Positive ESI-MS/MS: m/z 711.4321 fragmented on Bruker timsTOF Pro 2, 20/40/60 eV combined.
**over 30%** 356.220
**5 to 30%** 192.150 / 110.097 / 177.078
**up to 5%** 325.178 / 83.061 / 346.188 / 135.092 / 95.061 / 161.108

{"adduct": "[2M+H]+", "formula": "C18H25N7O", "fragments": "356.220 C18H26N7O+, 192.150 C11H18N3+, 110.097 C7H12N+", "smiles": "Cc1noc2ncnc(N(C)CC3CCCN(C)C3c3cncn3C)c12"}
